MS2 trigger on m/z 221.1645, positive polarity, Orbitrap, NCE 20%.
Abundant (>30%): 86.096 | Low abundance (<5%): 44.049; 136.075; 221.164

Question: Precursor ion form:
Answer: [M+H]+
Question: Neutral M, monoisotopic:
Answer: 220.1576
Question: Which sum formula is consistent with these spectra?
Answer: C13H20N2O
Question: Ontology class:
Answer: Amino acids, peptides, and analogues
Question: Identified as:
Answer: prilocaine
Question: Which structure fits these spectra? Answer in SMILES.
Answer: C(=O)(Nc1ccccc1C)C(C)NCCC
